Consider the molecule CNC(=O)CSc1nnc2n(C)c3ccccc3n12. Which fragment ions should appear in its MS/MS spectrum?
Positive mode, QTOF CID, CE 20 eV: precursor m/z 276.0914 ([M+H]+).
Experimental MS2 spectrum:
175.0332 | 0.18; 203.0394 | 0.12; 245.0502 | 1.00; 258.0819 | 0.02; 276.0919 | 0.25
